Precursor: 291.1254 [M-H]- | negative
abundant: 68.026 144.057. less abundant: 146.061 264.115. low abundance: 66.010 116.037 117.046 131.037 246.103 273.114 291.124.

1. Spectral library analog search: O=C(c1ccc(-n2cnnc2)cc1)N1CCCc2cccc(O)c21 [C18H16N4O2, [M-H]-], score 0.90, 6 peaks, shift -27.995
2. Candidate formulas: C17H16N4O (+0.9 ppm), C10H13FN10 (+6.2 ppm), C11H21ClN4O3 (+8.4 ppm); 24 CHNOPSFCl formulas within 10 ppm
3. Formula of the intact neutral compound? C17H16N4O
4. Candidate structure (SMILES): Cc1ccc(C)c(NC(=O)c2cccc(-n3cncn3)c2)c1
5. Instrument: Bruker timsTOF Pro 2
6. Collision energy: 40 eV
7. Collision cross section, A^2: 174.6
